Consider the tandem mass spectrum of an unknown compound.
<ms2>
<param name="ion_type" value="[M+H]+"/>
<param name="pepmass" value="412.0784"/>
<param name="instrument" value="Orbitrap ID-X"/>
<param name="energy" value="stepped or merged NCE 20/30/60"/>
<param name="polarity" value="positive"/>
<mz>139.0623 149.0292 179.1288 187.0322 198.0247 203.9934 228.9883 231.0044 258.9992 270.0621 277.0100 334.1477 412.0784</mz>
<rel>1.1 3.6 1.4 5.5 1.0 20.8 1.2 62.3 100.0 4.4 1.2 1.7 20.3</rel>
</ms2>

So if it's [M+H]+, the molecule itself is 412.0784 - 1.0073 = 411.0711 Da.
Formula: C20H17N3O3S2, 0.0 ppm, RDBE 14 (one of 111 candidates at 5 ppm).
So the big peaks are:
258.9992 C12H7N2OS2+, loss of C8H11NO2
231.0044 C11H7N2S2+, loss of C9H11NO3
Possible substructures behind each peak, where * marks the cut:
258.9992 *C(=O)c1sc2nc(-c3cccs3)ccc2c1N
231.0044 *c1sc2nc(-c3cccs3)ccc2c1N
Identified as COc1ccc(OC)c(NC(=O)c2sc3nc(-c4cccs4)ccc3c2N)c1 (molecular formula C20H17N3O3S2).
